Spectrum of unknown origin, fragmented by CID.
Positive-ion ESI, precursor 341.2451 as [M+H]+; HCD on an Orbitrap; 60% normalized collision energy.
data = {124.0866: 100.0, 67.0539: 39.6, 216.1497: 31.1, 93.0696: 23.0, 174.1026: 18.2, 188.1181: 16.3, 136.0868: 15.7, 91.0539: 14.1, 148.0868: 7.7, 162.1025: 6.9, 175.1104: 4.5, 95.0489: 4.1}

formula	C19H28N6
smiles	Cc1cc(C)nc(N2C3CCC2CC(n2cc(C(C)(C)C)nn2)C3)n1
